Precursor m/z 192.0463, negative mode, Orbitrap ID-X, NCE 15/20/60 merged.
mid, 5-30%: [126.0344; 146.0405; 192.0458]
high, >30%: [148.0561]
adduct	[M-H]-
neutral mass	193.0539
candidate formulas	C10H8FNO2 (-1.7 ppm), C5H9ClFN5 (+2.7 ppm), C13H7NO (+4.2 ppm)
formula	C10H8FNO2
smiles	O=C(O)Cc1c[nH]c2ccc(F)cc12
name	5-Fluoroindole-3-acetic acid
